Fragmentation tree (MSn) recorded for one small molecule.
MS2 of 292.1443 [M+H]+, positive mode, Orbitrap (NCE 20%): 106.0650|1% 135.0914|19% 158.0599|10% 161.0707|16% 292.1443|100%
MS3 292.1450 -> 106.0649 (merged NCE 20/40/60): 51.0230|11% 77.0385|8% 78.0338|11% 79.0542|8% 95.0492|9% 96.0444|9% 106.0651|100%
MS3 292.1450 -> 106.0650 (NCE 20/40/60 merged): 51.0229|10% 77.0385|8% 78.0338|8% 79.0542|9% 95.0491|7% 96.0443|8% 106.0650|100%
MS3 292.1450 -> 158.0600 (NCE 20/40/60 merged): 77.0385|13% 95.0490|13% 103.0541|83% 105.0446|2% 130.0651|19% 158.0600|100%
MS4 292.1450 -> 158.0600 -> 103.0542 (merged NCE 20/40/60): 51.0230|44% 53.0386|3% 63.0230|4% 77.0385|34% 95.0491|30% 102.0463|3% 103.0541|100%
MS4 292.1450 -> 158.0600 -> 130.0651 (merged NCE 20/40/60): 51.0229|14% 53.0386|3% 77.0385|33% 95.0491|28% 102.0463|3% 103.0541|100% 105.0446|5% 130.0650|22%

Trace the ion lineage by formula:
C18H18N3O+ -(C11H10N2O)-> C7H8N+
C18H18N3O+ -(C11H10N2O)-> C7H8N+
C18H18N3O+ -(C8H10N2)-> C10H8NO+ -(C2HNO)-> C8H7+
C18H18N3O+ -(C8H10N2)-> C10H8NO+ -(CO)-> C9H8N+
Formula	C18H17N3O
Smiles	Cc1cccc2cc(C(=O)N3CCc4ncccc4C3)[nH]c12
